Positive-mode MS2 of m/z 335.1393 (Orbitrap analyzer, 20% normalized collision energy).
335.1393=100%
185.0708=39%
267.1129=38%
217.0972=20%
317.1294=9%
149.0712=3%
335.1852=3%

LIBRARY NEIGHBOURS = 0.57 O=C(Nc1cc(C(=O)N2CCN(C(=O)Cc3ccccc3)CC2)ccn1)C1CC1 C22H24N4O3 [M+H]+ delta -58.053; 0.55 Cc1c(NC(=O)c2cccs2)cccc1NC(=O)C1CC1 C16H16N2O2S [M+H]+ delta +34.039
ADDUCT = [M+H]+
CANDIDATE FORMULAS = C20H18N2O3 (+0.8 ppm), C13H18N8OS (-1.2 ppm), C18H20F2N2S (+1.5 ppm), C11H24ClFN2O6 (+4.0 ppm); 33 CHNOPSFCl formulas within 5 ppm
FORMULA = C20H18N2O3
PRECURSOR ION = C20H19N2O3+
SMILES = c1ccoc1C(=O)Nc1ccc(C)c(NC(=O)Cc2ccccc2)c1
